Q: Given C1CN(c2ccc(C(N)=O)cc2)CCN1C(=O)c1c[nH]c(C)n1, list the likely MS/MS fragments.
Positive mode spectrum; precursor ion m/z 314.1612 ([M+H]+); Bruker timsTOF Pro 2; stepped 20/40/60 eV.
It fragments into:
[297.135] 100 C16H17N4O2+
[109.040] 82 C5H5N2O+
[189.103] 29 C11H13N2O+
[206.129] 17 C11H16N3O+
[81.045] 10 C4H5N2+
[178.099] 10 C9H12N3O+
[120.081] 9 C8H10N+
[314.161] 9 C16H20N5O2+
[152.083] 8 C7H10N3O+
[163.087] 6 C9H11N2O+
[163.124] 5 C10H15N2+
[146.061] 4 C9H8NO+
[119.073] 3 C8H9N+
[108.056] 3 C5H6N3+
[271.156] 2 C15H19N4O+
[118.067] 2 C8H8N+
Ion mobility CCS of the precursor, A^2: 165.5
